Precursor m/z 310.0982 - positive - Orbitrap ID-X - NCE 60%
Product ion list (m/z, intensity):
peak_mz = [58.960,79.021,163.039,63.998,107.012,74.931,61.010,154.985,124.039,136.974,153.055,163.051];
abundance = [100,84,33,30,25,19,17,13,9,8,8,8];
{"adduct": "[M+Na]+", "neutral_mass": "287.1092", "precursor_ion": "C15H17N3NaOS+", "fragments": "61.010 C2H5S+", "formula": "C15H17N3OS", "rdbe": "9", "groups": "thioether, pyridine, pyrimidine", "smiles": "Cc1cc(SCC2CCCO2)nc(-c2ccccn2)n1"}
